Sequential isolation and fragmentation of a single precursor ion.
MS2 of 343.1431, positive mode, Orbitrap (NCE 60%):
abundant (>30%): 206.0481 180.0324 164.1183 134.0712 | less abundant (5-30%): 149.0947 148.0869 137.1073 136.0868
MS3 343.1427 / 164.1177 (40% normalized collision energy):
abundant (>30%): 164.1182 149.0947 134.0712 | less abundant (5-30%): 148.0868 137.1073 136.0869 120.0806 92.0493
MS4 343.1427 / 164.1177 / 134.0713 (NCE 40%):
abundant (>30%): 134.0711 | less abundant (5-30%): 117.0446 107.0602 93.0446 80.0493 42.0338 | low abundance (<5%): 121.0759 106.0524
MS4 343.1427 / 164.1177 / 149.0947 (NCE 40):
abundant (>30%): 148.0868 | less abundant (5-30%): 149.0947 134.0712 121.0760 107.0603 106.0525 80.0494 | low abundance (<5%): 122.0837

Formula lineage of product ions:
C17H20ClN6+, minus C8H6ClN3 gives C9H14N3+, minus C2H6 gives C7H8N3+
C17H20ClN6+, minus C8H6ClN3 gives C9H14N3+, minus CH3 gives C8H11N3+
Adduct: [M+H]+
Formula: C17H19ClN6
Smiles: CCc1c(C)ncnc1N1CCN(c2ncc(C#N)cc2Cl)CC1
Name: 5-Chloro-6-[4-(5-ethyl-6-methylpyrimidin-4-yl)piperazin-1-yl]pyridine-3-carbonitrile
